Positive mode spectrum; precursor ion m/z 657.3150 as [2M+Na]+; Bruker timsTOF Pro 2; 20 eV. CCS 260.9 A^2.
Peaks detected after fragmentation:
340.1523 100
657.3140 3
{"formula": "C18H23NO4"}
